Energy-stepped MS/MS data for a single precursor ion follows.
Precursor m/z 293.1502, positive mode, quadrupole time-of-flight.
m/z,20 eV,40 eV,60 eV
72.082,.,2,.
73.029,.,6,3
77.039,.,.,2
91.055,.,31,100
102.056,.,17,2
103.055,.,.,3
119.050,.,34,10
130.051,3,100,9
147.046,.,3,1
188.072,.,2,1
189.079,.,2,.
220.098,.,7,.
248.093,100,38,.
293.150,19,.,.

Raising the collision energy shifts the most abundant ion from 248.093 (C13H14NO4+) to 91.055 (C7H7+).
Adduct: [M+H]+
For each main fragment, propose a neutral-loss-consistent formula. 248.093 C13H14NO4+, 130.051 C5H8NO3+, 119.050 C8H7O+, 102.056 C4H8NO2+, 91.055 C7H7+
What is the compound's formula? C15H20N2O4
Annotated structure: CN(C)CCN(CC(=O)O)C(=O)C1Cc2ccccc2O1
Name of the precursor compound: 2-[1-(2,3-dihydro-1-benzofuran-2-yl)-N-[2-(dimethylamino)ethyl]formamido]acetic acid
